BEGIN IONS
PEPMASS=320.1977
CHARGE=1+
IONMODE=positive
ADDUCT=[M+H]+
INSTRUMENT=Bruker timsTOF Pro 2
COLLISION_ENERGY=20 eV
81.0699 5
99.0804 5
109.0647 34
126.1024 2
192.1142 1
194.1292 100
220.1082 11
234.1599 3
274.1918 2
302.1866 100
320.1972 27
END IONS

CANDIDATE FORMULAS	C14H26FN3O4 (-1.0 ppm), C17H25N3O3 (+2.6 ppm), C16H30ClNO3 (-3.1 ppm), C14H29N3O3S (-8.0 ppm); 17 CHNOPSFCl formulas within 10 ppm
FORMULA	C17H25N3O3
SMILES	O=C(N1CCCC(c2noc(C3CC3)n2)C1)C1(O)CCCCC1
